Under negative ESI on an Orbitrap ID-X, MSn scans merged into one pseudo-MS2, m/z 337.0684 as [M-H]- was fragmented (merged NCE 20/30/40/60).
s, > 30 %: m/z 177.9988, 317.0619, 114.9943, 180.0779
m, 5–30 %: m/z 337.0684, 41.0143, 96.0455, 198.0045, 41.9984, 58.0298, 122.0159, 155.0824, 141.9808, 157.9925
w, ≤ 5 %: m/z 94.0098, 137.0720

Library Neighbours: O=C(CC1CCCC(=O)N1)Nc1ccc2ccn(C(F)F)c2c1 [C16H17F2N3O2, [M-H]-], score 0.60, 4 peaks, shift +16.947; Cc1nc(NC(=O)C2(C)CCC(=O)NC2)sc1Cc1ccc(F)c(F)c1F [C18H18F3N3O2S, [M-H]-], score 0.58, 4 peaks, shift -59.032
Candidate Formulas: C12H14ClF3N4O2 (-0.2 ppm), C15H15F5OS (-2.1 ppm), C17H13F3O4 (-2.7 ppm); 53 CHNOPSFCl formulas within 5 ppm
Formula: C12H14ClF3N4O2
Smiles: O=C(CC1CCCC(=O)N1)Nc1nn(CC(F)(F)F)cc1Cl
